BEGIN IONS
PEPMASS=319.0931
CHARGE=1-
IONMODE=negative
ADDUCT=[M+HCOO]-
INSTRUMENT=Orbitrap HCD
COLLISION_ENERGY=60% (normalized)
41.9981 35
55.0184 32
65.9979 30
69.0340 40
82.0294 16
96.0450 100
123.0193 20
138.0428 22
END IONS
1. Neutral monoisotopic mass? 274.0954
2. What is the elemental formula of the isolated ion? C15H15N2O6-
3. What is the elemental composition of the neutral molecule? C14H14N2O4
4. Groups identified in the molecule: carboxylic acid; amide; benzene ring
5. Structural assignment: Cc1noc(C)c1C(=O)NCc1cccc(C(=O)O)c1
